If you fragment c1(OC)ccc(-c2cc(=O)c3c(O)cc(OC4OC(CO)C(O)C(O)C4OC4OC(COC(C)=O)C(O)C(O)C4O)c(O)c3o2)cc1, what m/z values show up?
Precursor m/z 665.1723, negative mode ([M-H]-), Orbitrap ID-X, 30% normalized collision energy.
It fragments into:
299.0543:999 [C16H11O6-]
298.0467:47 [C16H10O6-]
101.0239:42 [C4H5O3-]
73.0291:63 [C3H5O2-]
59.0134:34 [C2H3O2-]
